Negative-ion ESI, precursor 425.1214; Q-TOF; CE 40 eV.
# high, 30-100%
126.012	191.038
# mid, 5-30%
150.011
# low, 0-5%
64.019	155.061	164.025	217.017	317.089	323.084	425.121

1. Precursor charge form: [M-H]-
2. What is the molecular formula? C22H23ClN4OS
3. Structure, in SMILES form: Cc1c(C(=O)Nc2ccc(CN3CCSCC3)cc2)cnn1-c1cccc(Cl)c1
